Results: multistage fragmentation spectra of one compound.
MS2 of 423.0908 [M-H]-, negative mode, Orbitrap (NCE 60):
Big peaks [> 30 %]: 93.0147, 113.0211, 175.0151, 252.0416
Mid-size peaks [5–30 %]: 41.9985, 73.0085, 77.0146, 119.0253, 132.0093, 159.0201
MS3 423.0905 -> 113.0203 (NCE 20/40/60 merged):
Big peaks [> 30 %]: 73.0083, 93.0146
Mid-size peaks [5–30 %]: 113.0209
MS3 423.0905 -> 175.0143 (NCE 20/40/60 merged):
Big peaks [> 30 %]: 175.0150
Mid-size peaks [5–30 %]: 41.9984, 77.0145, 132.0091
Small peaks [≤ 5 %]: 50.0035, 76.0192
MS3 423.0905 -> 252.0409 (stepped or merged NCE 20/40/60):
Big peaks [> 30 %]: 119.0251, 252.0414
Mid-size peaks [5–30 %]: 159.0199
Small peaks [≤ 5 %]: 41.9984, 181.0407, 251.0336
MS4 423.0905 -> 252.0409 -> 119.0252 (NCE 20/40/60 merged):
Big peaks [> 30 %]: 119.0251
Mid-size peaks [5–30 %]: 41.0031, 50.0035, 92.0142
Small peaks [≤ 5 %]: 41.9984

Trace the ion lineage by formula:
C21H13F2N4O4- -(C15H10N4O4)-> C6H3F2-
C21H13F2N4O4- -(C8H7F2NO)-> C13H6N3O3-
Formula	C21H14F2N4O4
Smiles	COc1ccc(-c2noc(-c3ccc(NC(=O)c4cc(F)cc(F)c4)cc3O)n2)cn1
